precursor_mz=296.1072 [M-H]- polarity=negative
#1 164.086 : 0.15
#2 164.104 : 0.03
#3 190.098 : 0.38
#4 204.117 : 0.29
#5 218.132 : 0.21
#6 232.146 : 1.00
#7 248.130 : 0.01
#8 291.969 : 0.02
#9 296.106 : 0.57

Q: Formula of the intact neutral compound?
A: C13H19N3O3S
Q: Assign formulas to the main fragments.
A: 232.146 C13H18N3O-; 218.132 C12H16N3O-; 190.098 C10H12N3O-
Q: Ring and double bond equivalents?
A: 6
Q: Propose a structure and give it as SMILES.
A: CC1(C)C(NC(=O)c2cnn(C3CCC3)c2)CS1(=O)=O
Q: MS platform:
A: Bruker timsTOF Pro 2
Q: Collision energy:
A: 20 eV
Q: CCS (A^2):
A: 193.0
